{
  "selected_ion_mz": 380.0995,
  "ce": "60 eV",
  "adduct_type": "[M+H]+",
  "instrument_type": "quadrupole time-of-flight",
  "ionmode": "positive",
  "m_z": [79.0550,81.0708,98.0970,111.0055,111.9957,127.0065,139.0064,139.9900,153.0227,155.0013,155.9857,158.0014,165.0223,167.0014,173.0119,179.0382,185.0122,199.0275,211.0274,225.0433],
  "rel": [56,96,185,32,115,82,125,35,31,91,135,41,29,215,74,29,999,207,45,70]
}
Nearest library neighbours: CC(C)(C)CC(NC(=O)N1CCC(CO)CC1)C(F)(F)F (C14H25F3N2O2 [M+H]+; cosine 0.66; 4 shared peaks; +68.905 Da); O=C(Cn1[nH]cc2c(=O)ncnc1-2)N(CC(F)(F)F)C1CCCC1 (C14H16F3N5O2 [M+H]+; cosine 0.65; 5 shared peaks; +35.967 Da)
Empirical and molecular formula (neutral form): C15H17ClF3N3O3
Which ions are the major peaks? 211.0274 C9H8ClN2O2+; 139.9900 C6H3ClNO+; 111.0055 C3H2F3O+; 98.0970 C6H12N+; 81.0708 C6H9+
Sum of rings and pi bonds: 7
Which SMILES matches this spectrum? O=C(CC(F)(F)F)NCC1CCCN(c2ncc(C(=O)O)cc2Cl)C1
Library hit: 5-chloro-6-{3-[(3,3,3-trifluoropropanamido)methyl]piperidin-1-yl}pyridine-3-carboxylic acid
